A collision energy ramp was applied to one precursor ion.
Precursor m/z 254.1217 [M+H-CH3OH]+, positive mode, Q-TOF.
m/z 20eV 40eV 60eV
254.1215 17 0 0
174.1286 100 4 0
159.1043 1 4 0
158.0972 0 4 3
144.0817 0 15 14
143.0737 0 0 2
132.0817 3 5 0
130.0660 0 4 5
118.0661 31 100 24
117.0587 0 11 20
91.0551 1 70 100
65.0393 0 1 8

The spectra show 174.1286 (C12H16N+) as the strongest signal at low energy, with 91.0551 (C7H7+) taking its place at high energy.
Which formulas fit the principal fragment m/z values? 174.1286 C12H16N+, 144.0817 C10H10N+, 118.0661 C8H8N+, 117.0587 C8H7N+, 91.0551 C7H7+
Molecular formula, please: C14H23NO3S
Putative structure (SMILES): CCC(C)(CNc1ccccc1CS(C)(=O)=O)OC
